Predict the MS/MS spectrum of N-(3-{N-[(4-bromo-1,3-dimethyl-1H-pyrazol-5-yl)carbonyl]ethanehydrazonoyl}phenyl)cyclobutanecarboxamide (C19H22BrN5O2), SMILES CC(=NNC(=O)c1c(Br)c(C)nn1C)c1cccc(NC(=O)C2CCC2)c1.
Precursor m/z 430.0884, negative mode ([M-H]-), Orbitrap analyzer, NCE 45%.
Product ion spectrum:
faint (below 5%): 118.066 [C8H8N-],146.061 [C9H8NO-],172.077 [C11H10NO-],199.088 [C12H11N2O-],200.108 [C13H14NO-],215.119 [C13H15N2O-],216.961,430.089 [C19H21BrN5O2-]
moderate (5-30%): 185.072 [C11H9N2O-],228.078 [C12H10N3O2-]
intense (above 30% of base peak): 41.998 [CNO-],78.919 [Br-],131.945,172.972 [C5H6BrN2-],174.067 [C9H8N3O-],213.103 [C13H13N2O-],256.109 [C14H14N3O2-]
